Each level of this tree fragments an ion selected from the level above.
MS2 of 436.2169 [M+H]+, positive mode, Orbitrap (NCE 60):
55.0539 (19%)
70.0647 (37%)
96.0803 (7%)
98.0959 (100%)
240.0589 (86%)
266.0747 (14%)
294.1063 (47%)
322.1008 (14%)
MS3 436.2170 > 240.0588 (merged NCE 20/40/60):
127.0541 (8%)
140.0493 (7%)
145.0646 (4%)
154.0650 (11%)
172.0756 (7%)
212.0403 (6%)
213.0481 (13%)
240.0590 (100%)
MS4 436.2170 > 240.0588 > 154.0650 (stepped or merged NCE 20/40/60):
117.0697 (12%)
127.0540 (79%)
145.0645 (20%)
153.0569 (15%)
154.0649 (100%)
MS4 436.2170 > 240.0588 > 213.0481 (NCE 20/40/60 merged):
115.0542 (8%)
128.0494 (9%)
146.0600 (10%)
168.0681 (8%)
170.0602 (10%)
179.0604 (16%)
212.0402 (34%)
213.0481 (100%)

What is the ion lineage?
C24H30N5OS+ -(C11H20N2O)-> C13H10N3S+ -(CHN)-> C12H9N2S+
{"formula": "C24H29N5OS", "smiles": "CN1CCC(NC(=O)C2CCN(c3nc4ccc(-c5ccccc5)nc4s3)CC2)CC1", "name": "N-(1-METHYLPIPERIDIN-4-YL)-1-{5-PHENYL-[1,3]THIAZOLO[5,4-B]PYRIDIN-2-YL}PIPERIDINE-4-CARBOXAMIDE"}
